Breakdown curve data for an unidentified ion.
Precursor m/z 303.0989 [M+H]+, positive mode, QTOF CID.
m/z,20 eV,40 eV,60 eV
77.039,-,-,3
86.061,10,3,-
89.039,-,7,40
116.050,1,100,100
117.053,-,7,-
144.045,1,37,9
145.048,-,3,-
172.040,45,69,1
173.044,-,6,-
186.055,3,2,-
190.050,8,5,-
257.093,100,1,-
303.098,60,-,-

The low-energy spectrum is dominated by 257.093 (C14H13N2O3+), the high-energy spectrum by 116.050 (C8H6N+).
FRAGMENTS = 257.093 C14H13N2O3+; 172.040 C10H6NO2+; 144.045 C9H6NO+; 116.050 C8H6N+
FORMULA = C15H14N2O5
SMILES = C1C(C(=O)O)OCCN1C(=O)c1coc(-c2ccccc2)n1
